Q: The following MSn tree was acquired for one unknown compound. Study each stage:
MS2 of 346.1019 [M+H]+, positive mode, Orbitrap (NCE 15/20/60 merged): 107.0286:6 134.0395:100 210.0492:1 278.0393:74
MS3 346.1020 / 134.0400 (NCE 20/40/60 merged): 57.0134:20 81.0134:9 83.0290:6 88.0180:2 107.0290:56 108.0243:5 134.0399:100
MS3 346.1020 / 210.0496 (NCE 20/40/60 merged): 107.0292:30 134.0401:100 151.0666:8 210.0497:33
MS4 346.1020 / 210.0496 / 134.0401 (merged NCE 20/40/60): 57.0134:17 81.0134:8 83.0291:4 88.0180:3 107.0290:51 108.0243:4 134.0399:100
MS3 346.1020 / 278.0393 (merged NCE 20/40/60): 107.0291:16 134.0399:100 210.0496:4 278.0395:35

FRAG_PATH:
C17H17FN3O2S+, minus C9H12N2O2S gives C8H5FN+
C17H17FN3O2S+, minus C5H8 gives C12H9FN3O2S+
{"formula": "C17H16FN3O2S", "smiles": "N#Cc1ccc(F)c(CSc2nc(O)cc(=O)n2C2CCCC2)c1"}
